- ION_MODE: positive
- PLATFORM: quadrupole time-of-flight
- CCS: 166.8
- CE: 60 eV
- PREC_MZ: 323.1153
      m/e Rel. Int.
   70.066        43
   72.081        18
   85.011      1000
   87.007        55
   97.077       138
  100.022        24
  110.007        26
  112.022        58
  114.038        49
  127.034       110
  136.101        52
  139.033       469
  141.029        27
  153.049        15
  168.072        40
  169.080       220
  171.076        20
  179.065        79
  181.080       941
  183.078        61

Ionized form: [M+H]+
What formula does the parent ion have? C12H18F3N4OS+
Fragment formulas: 168.072 C8H12N2S+, 70.066 C4H8N+
Which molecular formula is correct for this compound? C12H17F3N4OS
From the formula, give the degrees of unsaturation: 5
Structure, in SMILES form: O=C(NCCc1csc(N2CCCC2)n1)NCC(F)(F)F
